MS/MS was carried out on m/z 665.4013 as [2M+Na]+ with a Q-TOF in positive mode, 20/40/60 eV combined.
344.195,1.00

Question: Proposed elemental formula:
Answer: C17H27N3O3
Question: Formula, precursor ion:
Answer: C34H54N6NaO6+
